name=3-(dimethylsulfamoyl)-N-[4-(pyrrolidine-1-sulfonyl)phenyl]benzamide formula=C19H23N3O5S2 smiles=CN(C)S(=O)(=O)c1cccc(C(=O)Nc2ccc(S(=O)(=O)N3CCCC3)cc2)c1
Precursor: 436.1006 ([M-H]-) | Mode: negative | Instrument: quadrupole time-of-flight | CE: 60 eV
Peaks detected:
108.0122   0.13
118.0303   0.04
184.0433   0.02
194.0602   0.23
195.0686   1.00
211.0628   0.07
222.0921   0.09
259.0308   0.03
287.0497   0.03
302.0729   0.04
CCS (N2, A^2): 209.2
